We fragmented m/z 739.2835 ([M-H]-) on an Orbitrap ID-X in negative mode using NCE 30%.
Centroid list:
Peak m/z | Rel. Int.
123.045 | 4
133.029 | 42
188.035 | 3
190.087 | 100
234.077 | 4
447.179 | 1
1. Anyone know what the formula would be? C37H48N4O8S2
2. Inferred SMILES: CCCCC1(CCCC)CN(c2ccccc2)c2cc(SC)c(OCC(=O)NC(C(=O)NC(CC)C(=O)O)c3ccc(O)cc3)cc2S(=O)(=O)N1
3. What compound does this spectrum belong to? Odevixibat
